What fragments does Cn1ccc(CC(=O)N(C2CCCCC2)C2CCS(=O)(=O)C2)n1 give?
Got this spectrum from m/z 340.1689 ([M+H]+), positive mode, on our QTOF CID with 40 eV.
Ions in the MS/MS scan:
95.061 [1.00] = C5H7N2+ | 123.057 [0.09] = C6H7N2O+ | 136.043 [0.10] = C4H10NO2S+ | 218.122 [0.03] = C10H20NO2S+
CCS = 179.8
